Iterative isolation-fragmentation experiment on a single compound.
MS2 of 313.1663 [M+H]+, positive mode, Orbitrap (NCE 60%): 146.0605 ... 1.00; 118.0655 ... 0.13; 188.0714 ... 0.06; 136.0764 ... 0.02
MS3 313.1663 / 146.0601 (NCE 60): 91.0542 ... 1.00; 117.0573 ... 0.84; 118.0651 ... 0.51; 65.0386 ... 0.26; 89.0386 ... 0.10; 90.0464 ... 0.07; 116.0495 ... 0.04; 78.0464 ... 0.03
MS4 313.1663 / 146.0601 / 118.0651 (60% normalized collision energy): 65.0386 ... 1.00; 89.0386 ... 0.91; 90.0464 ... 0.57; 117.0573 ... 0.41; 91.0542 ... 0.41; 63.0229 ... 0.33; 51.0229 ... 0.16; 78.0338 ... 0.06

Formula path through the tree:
C17H21N4O2+, minus C8H13N3O gives C9H8NO+, minus CO gives C8H8N+
{"formula": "C17H20N4O2", "smiles": "CC(=O)N1CCc2cc(C(=O)Nc3c(C)c(C)nn3C)ccc21"}
